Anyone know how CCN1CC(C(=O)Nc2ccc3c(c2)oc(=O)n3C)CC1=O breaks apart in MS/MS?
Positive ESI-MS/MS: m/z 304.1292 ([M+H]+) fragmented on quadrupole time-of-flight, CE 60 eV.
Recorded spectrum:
S over 30%: 84.044 [C4H6NO+], 92.049 [C6H6N+], 95.061 [C5H7N2+], 112.075 [C6H10NO+], 150.042 [C7H6N2O2+], 163.049 [C8H7N2O2+]. M 5 to 30%: 93.057 [C6H7N+], 94.067 [C6H8N+], 108.045 [C6H6NO+], 121.076 [C7H9N2+], 165.066 [C8H9N2O2+], 177.064.
